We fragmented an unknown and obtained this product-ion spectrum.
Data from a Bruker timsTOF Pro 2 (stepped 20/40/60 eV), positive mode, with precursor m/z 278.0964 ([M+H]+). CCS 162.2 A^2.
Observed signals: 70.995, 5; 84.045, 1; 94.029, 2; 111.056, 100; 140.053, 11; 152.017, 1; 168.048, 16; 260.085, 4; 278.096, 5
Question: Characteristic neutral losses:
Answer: H2O (water) to 260.085
Question: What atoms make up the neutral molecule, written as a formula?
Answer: C13H15N3O2S
Question: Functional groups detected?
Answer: amide, phenol, pyridine, thiazole
Question: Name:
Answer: N-(4-hydroxypyridin-3-yl)-2-[2-(propan-2-yl)-1,3-thiazol-4-yl]acetamide
Question: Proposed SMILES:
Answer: CC(C)c1nc(CC(=O)Nc2cnccc2O)cs1
